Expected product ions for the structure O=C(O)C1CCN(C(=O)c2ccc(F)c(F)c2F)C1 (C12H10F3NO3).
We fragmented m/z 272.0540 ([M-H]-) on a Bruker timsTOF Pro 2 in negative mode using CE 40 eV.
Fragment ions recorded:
131.012 100 C6H2F3-
111.005 63 C6HF2-
90.998 6 C6F-
CCS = 166.3
